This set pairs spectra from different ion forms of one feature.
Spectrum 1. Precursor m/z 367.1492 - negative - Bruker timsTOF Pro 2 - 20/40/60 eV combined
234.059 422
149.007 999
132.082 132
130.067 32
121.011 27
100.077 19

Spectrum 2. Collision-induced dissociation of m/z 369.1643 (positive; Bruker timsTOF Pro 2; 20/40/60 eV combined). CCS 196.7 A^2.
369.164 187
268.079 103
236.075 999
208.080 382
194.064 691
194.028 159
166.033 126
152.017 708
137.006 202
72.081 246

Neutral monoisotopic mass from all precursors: 368.1565 from 367.1492 as [M-H]-, 368.1570 from 369.1643 as [M+H]+.
Formula: C21H24N2O2S
Fragments: from the [M+H]+ precursor, 236.075 C12H14NO2S+, 208.080 C11H14NOS+, 194.064 C10H12NOS+, 152.017 C7H6NOS+, 72.081 C4H10N+
Smiles: CC(C)NC(=O)CSc1ccccc1C(=O)Nc1ccc2c(c1)CCC2
